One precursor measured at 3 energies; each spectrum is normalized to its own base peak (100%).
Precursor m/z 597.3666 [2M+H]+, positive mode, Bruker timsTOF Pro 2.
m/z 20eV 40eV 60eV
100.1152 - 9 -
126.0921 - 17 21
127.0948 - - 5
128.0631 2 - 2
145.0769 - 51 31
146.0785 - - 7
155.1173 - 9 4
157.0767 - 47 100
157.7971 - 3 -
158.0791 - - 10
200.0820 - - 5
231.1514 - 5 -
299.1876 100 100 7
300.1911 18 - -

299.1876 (C17H23N4O+) rules the low-energy spectrum, and 157.0767 (C10H9N2+) rules the high-energy one.
- Label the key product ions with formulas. 299.1876 C17H23N4O+; 157.0767 C10H9N2+; 145.0769 C9H9N2+; 126.0921 C7H12NO+
- MolecularFormula: C17H22N4O
- SMILES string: CCC1CCN(C(=O)NCc2ccc(-n3cccn3)cc2)C1
